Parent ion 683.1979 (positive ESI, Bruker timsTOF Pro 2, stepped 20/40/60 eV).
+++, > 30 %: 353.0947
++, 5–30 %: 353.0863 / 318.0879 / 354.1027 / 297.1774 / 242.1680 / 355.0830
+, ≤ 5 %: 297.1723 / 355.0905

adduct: [2M+Na]+
formula: C17H18N2O3S
precursor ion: C34H36N4NaO6S2+
